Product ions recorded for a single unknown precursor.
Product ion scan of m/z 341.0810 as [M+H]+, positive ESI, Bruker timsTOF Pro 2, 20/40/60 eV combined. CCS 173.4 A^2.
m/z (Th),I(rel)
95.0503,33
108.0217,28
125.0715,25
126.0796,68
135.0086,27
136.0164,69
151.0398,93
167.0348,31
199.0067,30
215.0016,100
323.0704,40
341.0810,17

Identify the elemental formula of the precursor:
C14H17N2O6S+
Exercise: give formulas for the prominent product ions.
323.0704 C14H15N2O5S+, 215.0016 C8H7O5S+, 151.0398 C8H7O3+, 126.0796 C6H10N2O+, 95.0503 C6H7O+
Which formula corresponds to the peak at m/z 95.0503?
C6H7O+
Characteristic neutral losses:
H2O (water) to 323.0704
Which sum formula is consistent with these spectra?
C14H16N2O6S
Which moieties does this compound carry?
carboxylic acid, methoxy, aniline nitrogen, sulfonamide, benzene ring
Structure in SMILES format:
CCc1noc(C)c1NS(=O)(=O)c1ccc(OC)c(C(=O)O)c1
